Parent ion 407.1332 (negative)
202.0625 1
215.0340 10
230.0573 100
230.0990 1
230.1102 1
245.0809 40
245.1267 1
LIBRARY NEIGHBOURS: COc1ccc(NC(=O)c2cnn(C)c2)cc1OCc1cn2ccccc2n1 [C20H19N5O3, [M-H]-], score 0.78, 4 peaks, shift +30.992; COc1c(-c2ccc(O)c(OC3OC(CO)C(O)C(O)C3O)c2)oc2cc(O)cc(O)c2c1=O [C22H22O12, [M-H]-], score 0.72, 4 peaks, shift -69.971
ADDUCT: [M-H]-
CANDIDATE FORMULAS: C25H20N4S (-1.0 ppm), C20H24O9 (-3.8 ppm), C11H26FN4O9P (-4.1 ppm); 92 CHNOPSFCl formulas within 5 ppm
FORMULA: C20H24O9
FRAGMENTS: 245.0809 C14H13O4-, 230.0573 C13H10O4-
SMILES: c1c(OC)cc(OC2OC(CO)C(O)C(O)C2O)c2c(O)c(C(C)=O)c(C)cc12
NAME: Torachrysone 8-O-Glucoside
INSTRUMENT: Orbitrap ID-X
COLLISION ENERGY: NCE 60
